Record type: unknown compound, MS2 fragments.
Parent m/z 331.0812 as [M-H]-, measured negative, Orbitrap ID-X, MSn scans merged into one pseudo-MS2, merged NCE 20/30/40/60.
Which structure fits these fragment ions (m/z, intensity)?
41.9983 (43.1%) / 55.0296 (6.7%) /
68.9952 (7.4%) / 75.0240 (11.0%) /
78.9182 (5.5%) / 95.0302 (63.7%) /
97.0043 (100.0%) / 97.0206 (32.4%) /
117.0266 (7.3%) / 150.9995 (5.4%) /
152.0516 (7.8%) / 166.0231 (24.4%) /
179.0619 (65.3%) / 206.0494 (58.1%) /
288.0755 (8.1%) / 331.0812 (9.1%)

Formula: C13H12F4N4O2
Groups: amide, benzene ring, trifluoromethyl, aryl fluoride
Smiles: Cn1c(C(F)(F)F)nn(CC(=O)NCc2ccc(F)cc2)c1=O
